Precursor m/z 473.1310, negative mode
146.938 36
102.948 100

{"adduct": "[M+Cl]-", "formula": "C24H26N2O4S", "rdbe": "13", "instrument": "Orbitrap ID-X", "collision_energy": "NCE 60"}
